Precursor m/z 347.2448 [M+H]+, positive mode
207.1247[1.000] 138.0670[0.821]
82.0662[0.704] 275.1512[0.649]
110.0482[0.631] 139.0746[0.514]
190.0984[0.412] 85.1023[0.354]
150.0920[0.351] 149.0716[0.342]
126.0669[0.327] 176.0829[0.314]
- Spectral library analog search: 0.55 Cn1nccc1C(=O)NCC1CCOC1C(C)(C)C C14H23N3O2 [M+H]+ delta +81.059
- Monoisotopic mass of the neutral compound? 346.2369
- Which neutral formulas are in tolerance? C16H31FN4O3 (-1.4 ppm), C19H30N4O2 (+1.9 ppm), C16H31F5N2 (-9.3 ppm); 18 CHNOPSFCl formulas within 10 ppm
- Assigned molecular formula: C19H30N4O2
- Which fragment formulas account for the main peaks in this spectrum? 207.1247 C10H15N4O+, 138.0670 C6H8N3O+, 82.0662 C5H8N+
- From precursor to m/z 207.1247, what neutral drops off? C9H16O
- Which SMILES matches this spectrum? CCOc1cc(N2CC3CC2CN3C(=O)C(C)(CC)CC)nc(C)n1
- Name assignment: 1-[(1S,4S)-5-(6-ethoxy-2-methylpyrimidin-4-yl)-2,5-diazabicyclo[2.2.1]heptan-2-yl]-2-ethyl-2-methylbutan-1-one
- MS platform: Bruker timsTOF Pro 2
- Which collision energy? 60 eV
- CCS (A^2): 189.9
